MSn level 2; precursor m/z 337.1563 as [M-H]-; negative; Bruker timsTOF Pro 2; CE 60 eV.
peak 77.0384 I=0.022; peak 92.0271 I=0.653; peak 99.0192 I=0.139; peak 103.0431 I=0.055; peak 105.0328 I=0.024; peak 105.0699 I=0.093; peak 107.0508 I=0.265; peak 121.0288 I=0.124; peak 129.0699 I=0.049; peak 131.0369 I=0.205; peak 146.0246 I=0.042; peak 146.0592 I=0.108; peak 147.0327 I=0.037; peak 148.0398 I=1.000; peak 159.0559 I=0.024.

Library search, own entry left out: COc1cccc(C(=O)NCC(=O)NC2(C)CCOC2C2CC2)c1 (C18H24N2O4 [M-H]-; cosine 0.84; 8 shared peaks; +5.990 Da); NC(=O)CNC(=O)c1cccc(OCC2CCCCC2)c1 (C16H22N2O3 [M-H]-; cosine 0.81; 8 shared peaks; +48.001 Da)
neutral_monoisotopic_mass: 338.1630
Formula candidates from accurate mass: C20H22N2O3 (+1.6 ppm), C19H27ClO3 (-3.8 ppm), C18H21F3N2O (+8.8 ppm); 45 CHNOPSFCl formulas within 10 ppm
What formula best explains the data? C20H22N2O3
What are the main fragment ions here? 148.0398 C8H6NO2-, 131.0369 C8H5NO-, 107.0508 C7H7O-, 99.0192 C3H3N2O2-, 92.0271 C6H4O-
Structural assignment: C(=O)(NCC(=O)NC1(C)Cc2ccccc2C1)c1cccc(OC)c1
Title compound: 2-[(3-methoxyphenyl)formamido]-N-(2-methyl-2,3-dihydro-1H-inden-2-yl)acetamide
